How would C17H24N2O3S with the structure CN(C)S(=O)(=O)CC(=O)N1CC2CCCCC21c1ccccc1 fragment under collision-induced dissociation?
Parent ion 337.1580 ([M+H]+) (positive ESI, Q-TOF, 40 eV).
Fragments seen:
major [>30%]: m/z 129.0705 / 91.0548
moderate [5-30%]: m/z 171.1178 / 150.0227 / 143.0860 / 128.0626 / 117.0703 / 115.0549 / 108.0117 / 105.0702
minor [<5%]: m/z 127.0547 / 110.0969 / 93.0706 / 86.0611 / 79.0556
CCS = 174.0
